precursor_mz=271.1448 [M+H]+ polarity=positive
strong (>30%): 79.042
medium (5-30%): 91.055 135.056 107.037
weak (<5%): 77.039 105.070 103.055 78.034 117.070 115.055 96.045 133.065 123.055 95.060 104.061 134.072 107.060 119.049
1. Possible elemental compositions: C16H18N2O2 (+2.6 ppm), C10H20F2N2O4 (-5.9 ppm), C11H24FO4P (-7.8 ppm); 19 CHNOPSFCl formulas within 10 ppm
2. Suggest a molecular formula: C16H18N2O2
3. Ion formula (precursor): C16H19N2O2+
4. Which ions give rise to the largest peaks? 135.056 C7H7N2O+, 107.037 C6H5NO+, 91.055 C7H7+, 79.042 C5H5N+, 77.039 C6H5+
5. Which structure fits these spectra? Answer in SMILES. COc1ccc(C)cc1CCNC(=O)c1ccncc1
6. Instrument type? Bruker timsTOF Pro 2
7. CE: 60 eV
8. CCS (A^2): 170.0
